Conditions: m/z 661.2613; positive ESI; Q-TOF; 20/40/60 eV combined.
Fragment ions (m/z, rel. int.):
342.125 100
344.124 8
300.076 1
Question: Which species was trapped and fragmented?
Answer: [2M+Na]+
Question: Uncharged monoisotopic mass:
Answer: 319.1354
Question: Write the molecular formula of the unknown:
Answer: C16H21N3O2S
